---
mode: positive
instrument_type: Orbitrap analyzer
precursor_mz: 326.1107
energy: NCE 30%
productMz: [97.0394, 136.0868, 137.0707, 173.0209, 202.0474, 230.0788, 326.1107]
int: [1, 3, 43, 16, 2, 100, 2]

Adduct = [M+H]+
Formula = C15H14F3N3O2
Smiles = O=C(NCCCn1ncccc1=O)c1ccc(C(F)(F)F)cc1
